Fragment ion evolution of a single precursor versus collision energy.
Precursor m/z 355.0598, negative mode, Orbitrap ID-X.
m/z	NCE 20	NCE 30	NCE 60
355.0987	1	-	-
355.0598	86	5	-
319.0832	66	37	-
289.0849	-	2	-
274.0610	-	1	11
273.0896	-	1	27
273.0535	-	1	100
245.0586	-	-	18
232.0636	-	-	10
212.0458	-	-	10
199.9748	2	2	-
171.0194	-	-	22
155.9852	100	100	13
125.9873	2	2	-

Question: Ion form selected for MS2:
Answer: [M-H]-
Question: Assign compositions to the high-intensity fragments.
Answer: 319.0832 C17H11N4O3-; 273.0896 C17H11N3O-; 155.9852 C6H3ClNO2-
Question: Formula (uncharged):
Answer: C17H13ClN4O3
Question: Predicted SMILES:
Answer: Cc1cc(NC(=O)c2cc([N+](=O)[O-])ccc2Cl)n(-c2ccccc2)n1
